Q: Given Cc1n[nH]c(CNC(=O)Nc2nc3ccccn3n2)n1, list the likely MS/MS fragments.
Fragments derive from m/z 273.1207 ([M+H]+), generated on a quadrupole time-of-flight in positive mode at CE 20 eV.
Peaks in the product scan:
Large, >30% | 113.083 [C4H9N4+]	161.046 [C7H5N4O+]
Medium, 5-30% | 96.056 [C4H6N3+]
Small, <5% | 135.066 [C6H7N4+]
